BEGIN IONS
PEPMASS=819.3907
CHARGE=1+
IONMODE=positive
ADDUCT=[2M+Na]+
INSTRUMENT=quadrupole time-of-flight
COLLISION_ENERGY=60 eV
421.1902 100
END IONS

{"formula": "C23H27FN2O3", "fragments": "421.1902 C23H27FN2NaO3+"}
